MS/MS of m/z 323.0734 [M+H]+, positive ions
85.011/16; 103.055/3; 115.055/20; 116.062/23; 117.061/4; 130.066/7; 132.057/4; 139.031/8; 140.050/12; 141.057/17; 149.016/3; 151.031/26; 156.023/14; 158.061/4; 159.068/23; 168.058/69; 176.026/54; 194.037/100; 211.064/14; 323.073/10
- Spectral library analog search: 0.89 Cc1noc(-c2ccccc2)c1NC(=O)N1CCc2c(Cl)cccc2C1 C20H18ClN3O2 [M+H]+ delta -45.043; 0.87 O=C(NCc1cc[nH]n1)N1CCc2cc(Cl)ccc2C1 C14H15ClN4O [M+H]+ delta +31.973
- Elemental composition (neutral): C14H15ClN4OS
- Fragment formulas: 194.037 C10H9ClNO+; 176.026 C10H7ClN+; 168.058 C9H11ClN+; 151.031 C9H8Cl+; 116.062 C9H8+
- What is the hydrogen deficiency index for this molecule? 9
- Output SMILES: CC(NC(=O)N1CCc2cc(Cl)ccc2C1)c1csnn1
- Which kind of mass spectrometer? Bruker timsTOF Pro 2
- Collision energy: 20/40/60 eV combined
- CCS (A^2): 175.9
